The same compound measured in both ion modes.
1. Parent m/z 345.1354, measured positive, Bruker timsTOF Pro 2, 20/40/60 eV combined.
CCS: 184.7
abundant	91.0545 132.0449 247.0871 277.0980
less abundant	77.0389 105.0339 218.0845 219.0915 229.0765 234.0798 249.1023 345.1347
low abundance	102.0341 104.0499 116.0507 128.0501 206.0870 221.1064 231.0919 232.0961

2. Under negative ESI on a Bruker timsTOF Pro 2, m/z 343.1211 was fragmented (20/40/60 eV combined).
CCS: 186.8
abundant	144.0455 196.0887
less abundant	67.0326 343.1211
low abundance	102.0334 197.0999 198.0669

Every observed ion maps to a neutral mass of 344.1281 from 345.1354 as [M+H]+; 344.1284 from 343.1211 as [M-H]-.
formula	C20H16N4O2
fragments	from the [M-H]- precursor, 144.0455 C9H6NO-; 102.0334 C7H4N-
smiles	O=C(Nc1ccccc1Cn1cccn1)c1cc(-c2ccccc2)on1
name	5-phenyl-N-{2-[(1H-pyrazol-1-yl)methyl]phenyl}-1,2-oxazole-3-carboxamide
